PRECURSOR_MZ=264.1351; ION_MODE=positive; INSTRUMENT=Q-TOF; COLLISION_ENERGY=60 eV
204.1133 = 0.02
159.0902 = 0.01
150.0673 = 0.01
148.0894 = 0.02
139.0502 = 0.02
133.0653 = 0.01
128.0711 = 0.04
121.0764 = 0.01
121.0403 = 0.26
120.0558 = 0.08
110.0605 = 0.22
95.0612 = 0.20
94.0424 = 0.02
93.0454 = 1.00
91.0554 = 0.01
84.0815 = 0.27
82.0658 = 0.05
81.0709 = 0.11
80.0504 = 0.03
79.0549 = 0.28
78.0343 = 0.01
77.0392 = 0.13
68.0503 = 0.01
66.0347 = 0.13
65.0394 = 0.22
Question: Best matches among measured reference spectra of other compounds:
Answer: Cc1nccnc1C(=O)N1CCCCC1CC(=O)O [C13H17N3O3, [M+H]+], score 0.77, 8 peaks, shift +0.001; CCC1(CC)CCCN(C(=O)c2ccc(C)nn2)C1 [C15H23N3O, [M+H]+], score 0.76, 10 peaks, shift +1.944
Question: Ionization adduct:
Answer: [M+H]+
Question: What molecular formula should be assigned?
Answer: C13H17N3O3
Question: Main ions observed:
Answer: 93.0454 C5H5N2+; 84.0815 C5H10N+; 79.0549 C6H7+
Question: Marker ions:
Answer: 84.0815 = tetrahydropyridinium (piperidine type)
Question: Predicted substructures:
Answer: carboxylic acid; amide; piperidine
Question: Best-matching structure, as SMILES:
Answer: Cc1ccc(C(=O)N2CCCCC2CC(=O)O)nn1
